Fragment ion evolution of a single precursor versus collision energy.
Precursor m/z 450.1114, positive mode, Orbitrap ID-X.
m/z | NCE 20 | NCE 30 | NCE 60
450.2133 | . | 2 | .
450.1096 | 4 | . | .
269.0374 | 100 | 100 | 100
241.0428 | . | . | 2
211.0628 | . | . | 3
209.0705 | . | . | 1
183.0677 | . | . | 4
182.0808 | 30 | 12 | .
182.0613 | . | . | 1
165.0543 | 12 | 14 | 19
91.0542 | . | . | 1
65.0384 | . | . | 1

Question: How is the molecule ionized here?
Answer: [M+H]+
Question: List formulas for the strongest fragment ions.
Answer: 269.0374 C14H9N2O2S+, 182.0808 C9H12NO3+, 165.0543 C9H9O3+
Question: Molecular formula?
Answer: C23H19N3O5S
Question: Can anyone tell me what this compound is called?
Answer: N-{[4-(1,3-benzoxazol-2-yl)-3-hydroxyphenyl]carbamothioyl}-2,6-dimethoxybenzamide
Question: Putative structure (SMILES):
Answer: c1ccc(OC)c(C(=O)NC(=S)Nc2ccc(-c3nc4ccccc4o3)c(O)c2)c1OC
